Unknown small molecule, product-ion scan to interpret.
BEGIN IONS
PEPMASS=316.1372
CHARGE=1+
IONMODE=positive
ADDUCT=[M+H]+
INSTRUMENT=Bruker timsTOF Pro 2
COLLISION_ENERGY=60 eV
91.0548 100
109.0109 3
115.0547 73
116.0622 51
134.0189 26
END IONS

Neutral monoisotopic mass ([M+H]+): 316.1372 - 1.0073 = 315.1299 Da
Formula: C18H21NO2S, +2.0 ppm, RDBE 9 (one of 41 candidates at 10 ppm).
Fragments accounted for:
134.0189 C8H6S+, loss of C10H16NO2
116.0622 C9H8+, loss of C9H14NO2S
115.0547 C9H7+, loss of C9H15NO2S
91.0548 C7H7+, loss of C11H15NO2S; benzyl/tropylium
Annotation: O=S1(=O)CCC(NCCCc2ccccc2)c2ccccc21, C18H21NO2S
